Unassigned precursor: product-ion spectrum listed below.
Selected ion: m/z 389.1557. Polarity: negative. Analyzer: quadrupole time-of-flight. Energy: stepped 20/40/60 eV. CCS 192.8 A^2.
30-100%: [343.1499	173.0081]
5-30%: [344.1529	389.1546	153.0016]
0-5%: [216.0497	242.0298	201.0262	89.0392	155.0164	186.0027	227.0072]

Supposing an [M+HCOO]- ion, M works out to 389.1557 - 44.9982 = 344.1575 Da.
Of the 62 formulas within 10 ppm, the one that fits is C16H25FN2O3S (+1.5 ppm, RDBE 5).
Top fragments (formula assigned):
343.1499 C16H24FN2O3S-, loss of formic acid from the adduct (CH2O2)
242.0298 C10H9FNO3S-, loss of C7H17NO2
216.0497 C9H11FNO2S-, loss of C8H15NO3
173.0081 C7H6FO2S-, loss of C10H20N2O3
153.0016 C7H5O2S-, loss of C10H21FN2O3
Substructures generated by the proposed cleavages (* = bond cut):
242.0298 *C(=O)NC(C)c1ccc(S(C)(=O)=O)c(F)c1
216.0497 *NC(C)c1ccc(S(C)(=O)=O)c(F)c1
173.0081 *c1ccc(S(C)(=O)=O)c(F)c1
153.0016 *c1ccc(S(C)(=O)=O)c(*)c1
Assigned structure CCC(C)(CC)NC(=O)NC(C)c1ccc(S(C)(=O)=O)c(F)c1; molecular formula C16H25FN2O3S.
